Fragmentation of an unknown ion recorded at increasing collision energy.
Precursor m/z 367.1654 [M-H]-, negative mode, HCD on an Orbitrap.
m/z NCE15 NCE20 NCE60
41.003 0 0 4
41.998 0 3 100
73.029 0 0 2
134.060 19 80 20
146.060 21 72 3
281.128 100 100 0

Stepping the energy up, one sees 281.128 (C17H17N2O2-) lose its lead to 41.998 (CNO-).
1. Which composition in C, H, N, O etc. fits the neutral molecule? C21H24N2O4
2. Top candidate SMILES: COC(=O)CCNC(=O)C(Cc1ccccc1)NC(=O)c1ccc(C)cc1
